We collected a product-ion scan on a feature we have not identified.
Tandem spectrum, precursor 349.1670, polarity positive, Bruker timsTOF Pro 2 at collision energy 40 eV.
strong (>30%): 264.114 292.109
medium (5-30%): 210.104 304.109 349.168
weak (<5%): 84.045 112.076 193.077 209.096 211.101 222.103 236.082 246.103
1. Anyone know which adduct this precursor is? [M+H]+
2. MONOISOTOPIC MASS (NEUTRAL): 348.1586
3. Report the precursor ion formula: C20H21N4O2+
4. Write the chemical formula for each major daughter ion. 304.109 C18H14N3O2+; 292.109 C17H14N3O2+; 264.114 C16H14N3O+; 210.104 C13H12N3+
5. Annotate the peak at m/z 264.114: C16H14N3O+
6. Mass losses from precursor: C2H7N (dimethylamine or ethylamine) to 304.109
7. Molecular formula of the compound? C20H20N4O2
8. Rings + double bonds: 13
9. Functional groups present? amide, lactam, benzene ring, imidazole
10. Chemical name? N-[3-(1H-1,3-benzodiazol-2-yl)phenyl]-1-ethyl-5-oxopyrrolidine-3-carboxamide
11. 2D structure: CCN1CC(C(=O)Nc2cccc(-c3nc4ccccc4[nH]3)c2)CC1=O
